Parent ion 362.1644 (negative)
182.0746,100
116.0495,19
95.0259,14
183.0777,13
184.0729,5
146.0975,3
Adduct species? [M-H]-. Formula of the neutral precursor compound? C19H26ClN3O2. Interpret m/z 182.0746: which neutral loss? C9H12N2O2. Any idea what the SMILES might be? CCc1ccc(Cl)c(CC)c1NC(=O)CCCc1nc(C(C)C)no1. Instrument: Bruker timsTOF Pro 2. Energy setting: 60 eV. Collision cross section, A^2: 195.6.
